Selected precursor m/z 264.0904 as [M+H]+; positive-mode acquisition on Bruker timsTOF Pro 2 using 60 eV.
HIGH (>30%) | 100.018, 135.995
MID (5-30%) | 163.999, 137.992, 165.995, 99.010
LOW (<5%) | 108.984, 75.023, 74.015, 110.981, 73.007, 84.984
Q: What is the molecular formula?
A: C13H14ClN3O
Q: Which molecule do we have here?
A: 2-chloro-5-(4-methylpiperazine-1-carbonyl)benzonitrile
Q: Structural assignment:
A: CN1CCN(C(=O)c2ccc(Cl)c(C#N)c2)CC1
